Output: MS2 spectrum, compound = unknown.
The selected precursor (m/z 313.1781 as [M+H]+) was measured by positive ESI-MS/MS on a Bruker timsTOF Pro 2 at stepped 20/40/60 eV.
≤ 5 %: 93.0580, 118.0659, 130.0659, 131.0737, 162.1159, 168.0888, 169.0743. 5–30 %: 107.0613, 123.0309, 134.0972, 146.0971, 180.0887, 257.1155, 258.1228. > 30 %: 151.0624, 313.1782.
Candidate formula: C16H20N6O. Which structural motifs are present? amide, aniline nitrogen, pyridine. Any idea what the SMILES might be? CC1(C)CN(C(=O)c2nc3n(n2)CCCN3)C1c1ccncc1.
